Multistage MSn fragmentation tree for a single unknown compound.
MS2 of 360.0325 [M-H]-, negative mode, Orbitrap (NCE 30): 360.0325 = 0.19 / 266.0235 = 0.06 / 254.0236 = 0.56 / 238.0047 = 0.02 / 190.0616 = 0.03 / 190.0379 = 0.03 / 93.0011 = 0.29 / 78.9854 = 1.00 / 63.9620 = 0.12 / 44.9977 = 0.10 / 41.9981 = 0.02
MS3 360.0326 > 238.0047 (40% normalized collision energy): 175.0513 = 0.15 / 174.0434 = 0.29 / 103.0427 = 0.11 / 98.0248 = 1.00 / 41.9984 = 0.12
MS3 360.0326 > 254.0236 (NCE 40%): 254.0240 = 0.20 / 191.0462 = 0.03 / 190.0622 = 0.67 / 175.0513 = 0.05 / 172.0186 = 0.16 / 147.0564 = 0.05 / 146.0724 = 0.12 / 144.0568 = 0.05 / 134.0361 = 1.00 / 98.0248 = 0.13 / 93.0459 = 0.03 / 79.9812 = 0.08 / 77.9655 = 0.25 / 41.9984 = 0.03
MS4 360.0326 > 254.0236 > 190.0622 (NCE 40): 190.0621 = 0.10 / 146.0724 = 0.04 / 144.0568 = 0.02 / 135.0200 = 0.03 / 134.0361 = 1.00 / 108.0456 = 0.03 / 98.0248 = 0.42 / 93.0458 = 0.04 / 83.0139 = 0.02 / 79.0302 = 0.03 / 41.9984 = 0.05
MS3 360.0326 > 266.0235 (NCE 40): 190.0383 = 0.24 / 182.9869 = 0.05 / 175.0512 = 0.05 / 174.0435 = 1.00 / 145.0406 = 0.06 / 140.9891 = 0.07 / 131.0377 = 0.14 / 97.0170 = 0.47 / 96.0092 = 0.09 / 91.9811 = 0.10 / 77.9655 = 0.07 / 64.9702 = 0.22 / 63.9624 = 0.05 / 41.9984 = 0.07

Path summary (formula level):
C12H14N3O6S2- -(C3H8NO2S)-> C9H6N2O4S-
C12H14N3O6S2- -(C3H6O2S)-> C9H8N3O4S-
C12H14N3O6S2- -(C2H6O2S)-> C10H8N3O4S-
formula	C12H15N3O6S2
smiles	CS(=O)(=O)CCNS(=O)(=O)c1ccc(N2C(=O)CCC2=O)nc1
